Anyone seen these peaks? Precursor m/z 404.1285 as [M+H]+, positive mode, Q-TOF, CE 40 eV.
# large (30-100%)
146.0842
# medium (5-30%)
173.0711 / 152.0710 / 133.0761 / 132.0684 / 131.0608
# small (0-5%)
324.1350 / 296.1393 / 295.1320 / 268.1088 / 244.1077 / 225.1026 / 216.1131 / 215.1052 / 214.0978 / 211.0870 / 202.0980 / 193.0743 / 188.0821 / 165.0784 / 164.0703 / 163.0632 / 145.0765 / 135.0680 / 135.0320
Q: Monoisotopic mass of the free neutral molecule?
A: 403.1202
Q: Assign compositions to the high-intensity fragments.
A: 146.0842 C9H10N2+; 132.0684 C8H8N2+; 131.0608 C8H7N2+
Q: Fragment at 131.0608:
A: C8H7N2+
Q: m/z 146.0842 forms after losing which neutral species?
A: C10H12NO5S
Q: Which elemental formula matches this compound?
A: C19H21N3O5S
Q: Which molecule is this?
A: 1-[3-(furan-2-yl)morpholin-4-yl]-2-[2-(methanesulfonylmethyl)-1H-1,3-benzodiazol-1-yl]ethan-1-one
Q: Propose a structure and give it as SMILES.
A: CS(=O)(=O)Cc1nc2ccccc2n1CC(=O)N1CCOCC1c1ccco1
